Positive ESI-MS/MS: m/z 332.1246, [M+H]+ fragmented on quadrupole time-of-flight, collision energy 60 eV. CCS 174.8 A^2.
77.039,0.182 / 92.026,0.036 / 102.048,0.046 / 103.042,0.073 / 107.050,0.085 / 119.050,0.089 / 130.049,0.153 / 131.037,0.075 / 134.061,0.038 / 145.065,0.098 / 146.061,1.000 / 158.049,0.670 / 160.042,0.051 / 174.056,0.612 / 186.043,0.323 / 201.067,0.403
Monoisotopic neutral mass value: 331.1168. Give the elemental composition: C16H17N3O5. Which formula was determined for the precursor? C16H18N3O5+. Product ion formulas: 201.067 C11H9N2O2+; 186.043 C10H6N2O2+; 158.049 C9H6N2O+. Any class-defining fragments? 77.039 = phenyl. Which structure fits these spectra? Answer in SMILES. COc1ccc(-c2n[nH]cc2C(=O)N2CCOC(C(=O)O)C2)cc1.
